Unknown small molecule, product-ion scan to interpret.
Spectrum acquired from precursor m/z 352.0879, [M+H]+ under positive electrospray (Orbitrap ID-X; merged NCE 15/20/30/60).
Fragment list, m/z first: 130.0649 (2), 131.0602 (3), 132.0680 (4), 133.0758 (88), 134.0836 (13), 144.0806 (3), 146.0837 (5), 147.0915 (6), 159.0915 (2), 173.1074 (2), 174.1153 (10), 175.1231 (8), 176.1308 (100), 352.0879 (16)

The [M+H]+ assignment implies a neutral mass of 352.0879 - 1.0073 = 351.0806 Da.
52 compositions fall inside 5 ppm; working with C16H18ClN3O2S (-0.6 ppm; RDBE 9).
My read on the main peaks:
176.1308 C11H16N2+, loss of C5H3ClNO2S
175.1231 C11H15N2+, loss of C5H4ClNO2S
174.1153 C11H14N2+, loss of C5H5ClNO2S
147.0915 C9H11N2+, loss of C7H8ClNO2S
146.0837 C9H10N2+, loss of C7H9ClNO2S
134.0836 C8H10N2+, loss of C8H9ClNO2S
133.0758 C8H9N2+, loss of C8H10ClNO2S
For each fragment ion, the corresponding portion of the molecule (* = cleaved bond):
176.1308 *N1CC(C)CN(C)c2ccccc21
175.1231 *N1CC(C)CN(C)c2ccccc21
174.1153 *N1CC(C)CN(C)c2ccccc21
Assigned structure S(=O)(=O)(c1cncc(Cl)c1)N1CC(C)CN(C)c2ccccc21; molecular formula C16H18ClN3O2S.
